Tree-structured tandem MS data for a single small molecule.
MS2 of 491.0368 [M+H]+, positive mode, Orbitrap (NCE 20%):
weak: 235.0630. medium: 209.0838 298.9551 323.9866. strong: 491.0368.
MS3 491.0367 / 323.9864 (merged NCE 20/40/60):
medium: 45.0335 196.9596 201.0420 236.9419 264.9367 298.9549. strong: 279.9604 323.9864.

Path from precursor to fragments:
C22H21BrClN2O4+, minus C9H10ClN gives C13H11BrNO4+
- MolecularFormula: C22H20BrClN2O4
- Structure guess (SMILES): COc1cc(Br)cc2cc(C(=O)N3CCN(c4ccc(C)c(Cl)c4)CC3)c(=O)oc12
